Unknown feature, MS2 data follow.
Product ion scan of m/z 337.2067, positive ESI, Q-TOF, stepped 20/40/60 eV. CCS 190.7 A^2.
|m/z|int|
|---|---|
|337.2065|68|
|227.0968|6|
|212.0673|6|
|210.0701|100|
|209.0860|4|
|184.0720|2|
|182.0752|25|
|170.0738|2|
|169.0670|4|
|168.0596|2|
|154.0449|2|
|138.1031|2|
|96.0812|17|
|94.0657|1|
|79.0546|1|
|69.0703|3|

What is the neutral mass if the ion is [M+H]+? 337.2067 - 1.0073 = 336.1994 Da.
Taking C17H28N4OS from the 24 candidates at 10 ppm (+3.1 ppm error, RDBE 6).
Fragment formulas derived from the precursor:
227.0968 C9H15N4OS+, loss of C8H14
210.0701 C9H12N3OS+, loss of C8H17N
209.0860 C9H13N4S+, loss of C8H16O
182.0752 C8H12N3S+, loss of C9H17NO
169.0670 C9H13OS+, loss of C8H16N4
96.0812 C6H10N+, loss of C11H19N3OS
69.0703 C5H9+, loss of C12H20N4OS
Substructure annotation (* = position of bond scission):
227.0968 *NC(=O)CSc1nnc2n1CCCCC2
210.0701 *C(=O)CSc1nnc2n1CCCCC2
182.0752 *CSc1nnc2n1CCCCC2
Taken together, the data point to O=C(CSc1nnc2n1CCCCC2)NC1CCCCCCC1 (C17H28N4OS).
